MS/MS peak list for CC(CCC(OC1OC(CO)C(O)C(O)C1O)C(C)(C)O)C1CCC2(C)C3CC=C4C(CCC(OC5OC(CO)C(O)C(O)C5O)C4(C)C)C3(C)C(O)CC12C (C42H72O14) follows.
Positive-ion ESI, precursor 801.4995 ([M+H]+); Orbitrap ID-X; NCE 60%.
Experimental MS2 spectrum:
81.070 61
95.085 100
107.085 77
109.101 66
119.086 92
121.101 82
133.101 61
135.117 66
